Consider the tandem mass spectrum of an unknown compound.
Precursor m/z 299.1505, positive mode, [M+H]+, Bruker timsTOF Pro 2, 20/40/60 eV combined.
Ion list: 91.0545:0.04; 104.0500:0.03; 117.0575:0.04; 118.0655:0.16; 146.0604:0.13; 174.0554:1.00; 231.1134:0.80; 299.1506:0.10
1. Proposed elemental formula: C16H18N4O2
2. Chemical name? N-[3-(1H-imidazol-1-yl)propyl]-2-oxo-1,2,3,4-tetrahydroquinoline-6-carboxamide
3. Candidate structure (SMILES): n1ccn(CCCNC(=O)c2ccc3c(c2)CCC(=O)N3)c1
